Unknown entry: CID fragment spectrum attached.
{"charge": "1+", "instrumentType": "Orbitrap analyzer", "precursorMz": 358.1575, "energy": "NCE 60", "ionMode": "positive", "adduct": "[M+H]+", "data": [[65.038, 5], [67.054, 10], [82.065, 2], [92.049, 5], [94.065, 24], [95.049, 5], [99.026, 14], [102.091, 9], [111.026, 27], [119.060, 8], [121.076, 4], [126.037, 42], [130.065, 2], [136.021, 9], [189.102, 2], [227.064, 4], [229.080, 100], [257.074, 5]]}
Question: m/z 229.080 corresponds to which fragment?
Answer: C13H13N2S+
Question: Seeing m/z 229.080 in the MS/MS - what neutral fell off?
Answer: C6H11NO2
Question: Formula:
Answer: C19H23N3O2S
Question: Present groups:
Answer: amide, aniline nitrogen, benzene ring, morpholine, thiazole
Question: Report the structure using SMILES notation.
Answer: CC1CN(C(=O)C2CCCc3sc(Nc4ccccc4)nc32)CCO1
